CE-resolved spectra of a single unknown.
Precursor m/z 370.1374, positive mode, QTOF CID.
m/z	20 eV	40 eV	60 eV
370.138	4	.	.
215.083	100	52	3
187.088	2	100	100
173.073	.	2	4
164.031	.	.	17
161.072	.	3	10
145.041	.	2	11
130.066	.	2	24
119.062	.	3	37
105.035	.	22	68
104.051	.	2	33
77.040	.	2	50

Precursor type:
[M+H]+
Assign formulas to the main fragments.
215.083 C12H11N2O2+; 164.031 C9H4F2N+
From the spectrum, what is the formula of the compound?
C20H17F2N3O2
What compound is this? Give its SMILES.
O=C(CCCc1nnc(-c2ccccc2)o1)N1CCc2c(F)cc(F)cc21
